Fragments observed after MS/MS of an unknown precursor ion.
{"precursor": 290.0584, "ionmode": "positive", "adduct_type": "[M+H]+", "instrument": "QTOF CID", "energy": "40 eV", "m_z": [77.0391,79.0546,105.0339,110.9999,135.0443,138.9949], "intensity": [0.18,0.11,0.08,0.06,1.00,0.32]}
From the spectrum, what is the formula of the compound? C15H12ClNO3
Top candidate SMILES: O=C(NCc1cccc2c1OCO2)c1ccccc1Cl
